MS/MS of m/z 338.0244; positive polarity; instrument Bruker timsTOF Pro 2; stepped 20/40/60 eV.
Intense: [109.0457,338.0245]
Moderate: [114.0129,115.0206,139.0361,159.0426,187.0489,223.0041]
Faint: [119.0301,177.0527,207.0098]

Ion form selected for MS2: [M+H]+
Neutral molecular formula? C11H10F3N3O2S2
Identify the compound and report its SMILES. CN(c1nncs1)S(=O)(=O)c1ccc(CC(F)(F)F)cc1
